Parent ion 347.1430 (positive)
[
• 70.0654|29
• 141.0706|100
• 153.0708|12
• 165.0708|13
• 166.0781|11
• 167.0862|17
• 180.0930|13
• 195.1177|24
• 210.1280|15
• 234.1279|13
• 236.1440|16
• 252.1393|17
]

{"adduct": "[M+H]+", "formula": "C18H22N2O3S", "fragments": "195.1177 C15H15+, 141.0706 C11H9+, 70.0654 C4H8N+", "smiles": "CNS(=O)(=O)CC(=O)N1CCCC1Cc1ccc2ccccc2c1", "instrument": "Bruker timsTOF Pro 2", "collision_energy": "40 eV", "ccs": "173.3"}
